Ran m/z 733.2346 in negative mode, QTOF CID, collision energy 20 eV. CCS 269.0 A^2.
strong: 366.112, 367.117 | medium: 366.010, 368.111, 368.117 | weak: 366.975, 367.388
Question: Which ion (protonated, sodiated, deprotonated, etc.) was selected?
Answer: [2M-H]-
Question: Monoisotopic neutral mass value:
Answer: 367.1202
Question: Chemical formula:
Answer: C16H21N3O5S
